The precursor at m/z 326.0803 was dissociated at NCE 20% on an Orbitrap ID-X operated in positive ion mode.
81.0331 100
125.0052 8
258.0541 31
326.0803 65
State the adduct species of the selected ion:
[M+H]+
exact_mass_neutral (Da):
325.0730
Candidate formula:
C16H12ClN5O
Major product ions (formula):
258.0541 C12H9ClN5+, 81.0331 C5H5O+
Which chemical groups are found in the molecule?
benzene ring, furan, pyrazole, pyrimidine, aryl chloride
What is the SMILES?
Clc1ccccc1-n1ncc2c(NCc3ccco3)ncnc21
